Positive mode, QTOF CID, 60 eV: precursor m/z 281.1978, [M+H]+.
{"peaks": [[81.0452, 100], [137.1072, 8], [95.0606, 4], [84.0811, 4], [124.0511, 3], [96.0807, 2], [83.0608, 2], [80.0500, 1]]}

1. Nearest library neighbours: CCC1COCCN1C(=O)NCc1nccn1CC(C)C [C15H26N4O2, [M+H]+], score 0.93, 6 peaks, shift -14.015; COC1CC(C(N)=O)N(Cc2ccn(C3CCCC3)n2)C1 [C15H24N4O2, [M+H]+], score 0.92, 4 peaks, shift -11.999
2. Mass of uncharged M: 280.1899
3. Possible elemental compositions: C11H25FN4O3 (-1.9 ppm), C14H24N4O2 (+2.1 ppm), C12H29N2O3P (-3.8 ppm); 7 CHNOPSFCl formulas within 10 ppm
4. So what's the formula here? C14H24N4O2
5. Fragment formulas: 137.1072 C8H13N2+, 95.0606 C5H7N2+, 84.0811 C5H10N+, 81.0452 C4H5N2+
6. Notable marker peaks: 84.0811 = tetrahydropyridinium (piperidine type)
7. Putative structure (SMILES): CC(C)Cn1ccnc1CNC(=O)N1CCCC(O)C1
